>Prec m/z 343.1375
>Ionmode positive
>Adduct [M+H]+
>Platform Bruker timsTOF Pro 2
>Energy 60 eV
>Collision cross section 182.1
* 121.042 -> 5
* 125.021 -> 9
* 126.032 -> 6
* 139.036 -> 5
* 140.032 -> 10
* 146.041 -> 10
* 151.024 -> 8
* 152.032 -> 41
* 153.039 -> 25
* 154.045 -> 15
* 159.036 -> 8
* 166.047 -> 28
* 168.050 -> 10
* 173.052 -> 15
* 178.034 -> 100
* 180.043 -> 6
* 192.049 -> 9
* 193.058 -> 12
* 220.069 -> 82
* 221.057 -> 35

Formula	C18H16F2N4O
Smiles	CCN(C(=O)c1cc(C)n(-c2ccc(F)cc2F)n1)c1cccnc1
